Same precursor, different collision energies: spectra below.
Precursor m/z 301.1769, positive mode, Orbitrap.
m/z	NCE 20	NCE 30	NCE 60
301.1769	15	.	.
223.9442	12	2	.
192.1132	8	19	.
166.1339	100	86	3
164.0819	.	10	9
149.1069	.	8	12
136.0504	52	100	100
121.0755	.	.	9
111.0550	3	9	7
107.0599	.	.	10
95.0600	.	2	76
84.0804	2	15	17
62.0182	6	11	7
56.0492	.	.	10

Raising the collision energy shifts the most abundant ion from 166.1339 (C9H16N3+) to 136.0504 (C6H6N3O+).
adduct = [M+H]+
fragments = 192.1132 C10H14N3O+, 166.1339 C9H16N3+, 149.1069 C9H13N2+, 136.0504 C6H6N3O+, 95.0600 C5H7N2+, 84.0804 C5H10N+, 56.0492 C3H6N+
formula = C15H20N6O
smiles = Cc1nccc(NC(=O)N2CCC(c3cnn(C)c3)CC2)n1
